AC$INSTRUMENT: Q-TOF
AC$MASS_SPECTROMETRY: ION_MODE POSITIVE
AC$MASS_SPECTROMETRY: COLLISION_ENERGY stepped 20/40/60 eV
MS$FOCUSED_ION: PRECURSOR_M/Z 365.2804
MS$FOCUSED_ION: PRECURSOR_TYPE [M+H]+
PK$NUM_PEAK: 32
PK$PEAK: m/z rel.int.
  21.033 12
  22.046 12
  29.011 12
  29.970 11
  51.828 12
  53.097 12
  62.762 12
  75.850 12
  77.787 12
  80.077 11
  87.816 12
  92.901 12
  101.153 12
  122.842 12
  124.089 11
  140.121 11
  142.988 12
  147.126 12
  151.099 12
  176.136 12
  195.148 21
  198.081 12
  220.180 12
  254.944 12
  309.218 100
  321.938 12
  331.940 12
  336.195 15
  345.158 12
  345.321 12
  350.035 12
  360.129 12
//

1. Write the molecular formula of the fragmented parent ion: C21H37N2O3+
2. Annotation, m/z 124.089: C8H12O+
3. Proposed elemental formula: C21H36N2O3
4. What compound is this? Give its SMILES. CC(C)(C)OC(=O)C1C(CNC2CCN(C(=O)C3CCCC3)C2)C1(C)C
